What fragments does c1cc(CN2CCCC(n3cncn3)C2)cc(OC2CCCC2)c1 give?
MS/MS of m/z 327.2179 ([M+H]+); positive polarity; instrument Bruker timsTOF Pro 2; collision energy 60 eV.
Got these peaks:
Big peaks (>30%): 107.0497 / 77.0395
Mid-size peaks (5-30%): 79.0550
Small peaks (<5%): 84.0815
Collision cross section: 189.8
